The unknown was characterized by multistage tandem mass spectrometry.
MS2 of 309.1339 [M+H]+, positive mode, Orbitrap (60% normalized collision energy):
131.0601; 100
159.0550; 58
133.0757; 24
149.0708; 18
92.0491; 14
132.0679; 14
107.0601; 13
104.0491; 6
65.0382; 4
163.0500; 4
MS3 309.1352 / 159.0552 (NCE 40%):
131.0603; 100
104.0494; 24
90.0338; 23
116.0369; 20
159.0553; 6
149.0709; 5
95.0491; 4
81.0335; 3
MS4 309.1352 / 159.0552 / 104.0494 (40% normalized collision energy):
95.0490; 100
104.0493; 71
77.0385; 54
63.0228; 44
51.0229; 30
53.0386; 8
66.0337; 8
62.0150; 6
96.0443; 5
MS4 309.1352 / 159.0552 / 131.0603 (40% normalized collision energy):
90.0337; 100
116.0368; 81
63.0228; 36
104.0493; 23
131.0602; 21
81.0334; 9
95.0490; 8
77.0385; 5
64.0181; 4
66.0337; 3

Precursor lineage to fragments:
C17H17N4O2+, minus C8H10N2O gives C9H7N2O+, minus C2HNO gives C7H6N+
C17H17N4O2+, minus C8H10N2O gives C9H7N2O+, minus CO gives C8H7N2+
1. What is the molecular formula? C17H16N4O2
2. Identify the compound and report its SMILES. CC(=O)Nc1ccc(NC(=O)c2cccc3ncn(C)c23)cc1
